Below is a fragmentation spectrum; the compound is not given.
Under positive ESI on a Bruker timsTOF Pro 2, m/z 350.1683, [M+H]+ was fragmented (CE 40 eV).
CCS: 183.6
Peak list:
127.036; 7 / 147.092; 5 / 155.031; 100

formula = C18H21F2N3O2
name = 4-[(3R,4S)-1-(2,4-difluoro-5-methylbenzoyl)-4-(methoxymethyl)pyrrolidin-3-yl]-1-methyl-1H-pyrazole
smiles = COCC1CN(C(=O)c2cc(C)c(F)cc2F)CC1c1cnn(C)c1
